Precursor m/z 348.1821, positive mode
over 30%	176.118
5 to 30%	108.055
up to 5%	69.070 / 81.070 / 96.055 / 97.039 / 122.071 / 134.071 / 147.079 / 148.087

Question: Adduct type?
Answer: [M+H]+
Question: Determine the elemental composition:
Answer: C20H21N5O
Question: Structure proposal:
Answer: c1ccc(-c2cc(OCC3CCN(c4cnccn4)CC3)ncn2)cc1
Question: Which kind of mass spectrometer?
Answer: Orbitrap ID-X
Question: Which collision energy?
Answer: merged NCE 15/20/60
